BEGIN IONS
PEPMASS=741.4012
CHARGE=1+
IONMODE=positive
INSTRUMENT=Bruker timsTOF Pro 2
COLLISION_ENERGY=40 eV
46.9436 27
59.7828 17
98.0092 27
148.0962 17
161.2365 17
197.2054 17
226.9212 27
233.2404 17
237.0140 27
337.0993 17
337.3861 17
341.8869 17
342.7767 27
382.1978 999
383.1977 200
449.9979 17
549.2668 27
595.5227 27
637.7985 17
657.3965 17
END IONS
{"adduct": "[2M+Na]+", "neutral_mass": "359.2070", "formula": "C17H25N7O2", "smiles": "CCn1nnc(C)c1C(=O)NCC1CC(OC)CN1c1cc(C)ncn1"}
